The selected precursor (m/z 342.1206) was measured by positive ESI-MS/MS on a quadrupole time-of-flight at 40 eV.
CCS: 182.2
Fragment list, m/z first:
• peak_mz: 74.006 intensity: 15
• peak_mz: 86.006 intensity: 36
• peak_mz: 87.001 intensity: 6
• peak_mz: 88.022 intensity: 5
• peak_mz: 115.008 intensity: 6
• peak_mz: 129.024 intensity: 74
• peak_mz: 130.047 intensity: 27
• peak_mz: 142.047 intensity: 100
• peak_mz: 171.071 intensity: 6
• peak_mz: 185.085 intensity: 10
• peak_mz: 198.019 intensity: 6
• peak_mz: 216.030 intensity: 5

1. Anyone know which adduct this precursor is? [M+H]+
2. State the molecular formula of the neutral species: C14H17F2N5OS
3. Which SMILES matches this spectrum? CCCCn1nnnc1CSCC(=O)Nc1ccc(F)c(F)c1
4. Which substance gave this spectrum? 2-{[(1-butyl-1H-1,2,3,4-tetrazol-5-yl)methyl]sulfanyl}-N-(3,4-difluorophenyl)acetamide
